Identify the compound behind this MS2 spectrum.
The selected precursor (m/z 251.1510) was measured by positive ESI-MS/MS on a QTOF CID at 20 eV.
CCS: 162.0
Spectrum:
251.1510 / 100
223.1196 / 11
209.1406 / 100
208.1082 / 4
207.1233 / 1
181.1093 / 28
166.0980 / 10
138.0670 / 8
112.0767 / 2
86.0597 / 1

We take [M+H]+, so the intact neutral weighs 251.1510 - 1.0073 = 250.1437 Da.
Of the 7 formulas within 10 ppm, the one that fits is C12H18N4O2 (+3.0 ppm, RDBE 6).
Key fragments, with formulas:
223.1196 C10H15N4O2+, loss of ethylene (C2H4)
209.1406 C10H17N4O+, loss of ketene (C2H2O)
181.1093 C8H13N4O+, loss of C4H6O
166.0980 C8H12N3O+, loss of C4H7NO
138.0670 C6H8N3O+, loss of C6H11NO
Structural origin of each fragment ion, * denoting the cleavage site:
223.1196 *Oc1cncc(N2CCN(C(C)=O)CC2)n1
209.1406 *N1CCN(c2cncc(OCC)n2)CC1
181.1093 *Oc1cncc(N2CCN(*)CC2)n1
138.0670 *N(*)c1cncc(OCC)n1
What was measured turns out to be c1(OCC)cncc(N2CCN(C(C)=O)CC2)n1, i.e. C12H18N4O2.
